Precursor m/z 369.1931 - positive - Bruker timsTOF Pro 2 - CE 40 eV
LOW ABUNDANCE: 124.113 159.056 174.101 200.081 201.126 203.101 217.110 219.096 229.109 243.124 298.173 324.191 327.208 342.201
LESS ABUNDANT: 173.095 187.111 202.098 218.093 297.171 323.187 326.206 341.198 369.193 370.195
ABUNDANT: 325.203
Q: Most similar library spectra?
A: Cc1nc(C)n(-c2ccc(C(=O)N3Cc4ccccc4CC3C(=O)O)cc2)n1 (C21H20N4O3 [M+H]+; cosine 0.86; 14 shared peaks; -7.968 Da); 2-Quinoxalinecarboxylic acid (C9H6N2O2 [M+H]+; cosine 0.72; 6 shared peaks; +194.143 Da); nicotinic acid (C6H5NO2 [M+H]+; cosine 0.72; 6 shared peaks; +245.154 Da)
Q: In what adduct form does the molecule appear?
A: [M+H]+
Q: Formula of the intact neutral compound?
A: C20H24N4O3
Q: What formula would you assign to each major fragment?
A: 341.198 C19H25N4O2+; 325.203 C19H25N4O+; 323.187 C19H23N4O+; 297.171 C17H21N4O+; 202.098 C11H12N3O+
Q: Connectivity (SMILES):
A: Cc1nc(C)n(-c2ccc(C(=O)N3C(C(=O)O)CC4CCCCC43)cc2)n1
